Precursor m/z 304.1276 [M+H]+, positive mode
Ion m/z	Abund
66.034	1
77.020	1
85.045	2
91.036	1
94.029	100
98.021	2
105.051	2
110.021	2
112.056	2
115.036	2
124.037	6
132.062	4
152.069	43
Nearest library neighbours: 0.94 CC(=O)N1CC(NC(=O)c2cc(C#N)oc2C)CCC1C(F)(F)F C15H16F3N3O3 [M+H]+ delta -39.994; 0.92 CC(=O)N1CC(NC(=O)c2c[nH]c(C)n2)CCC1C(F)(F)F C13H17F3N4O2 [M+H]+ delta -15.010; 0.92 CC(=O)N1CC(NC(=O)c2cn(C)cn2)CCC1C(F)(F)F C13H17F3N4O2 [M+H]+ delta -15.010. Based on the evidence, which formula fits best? C13H16F3N3O2. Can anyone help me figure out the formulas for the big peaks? 152.069 C6H9F3N+; 132.062 C6H8F2N+; 124.037 C4H5F3N+; 94.029 C5H4NO+. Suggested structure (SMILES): CC(=O)N1CC(NC(=O)c2ccc[nH]2)CCC1C(F)(F)F. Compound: N-[1-acetyl-6-(trifluoromethyl)piperidin-3-yl]-1H-pyrrole-2-carboxamide. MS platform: Bruker timsTOF Pro 2. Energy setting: 60 eV. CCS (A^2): 161.1.
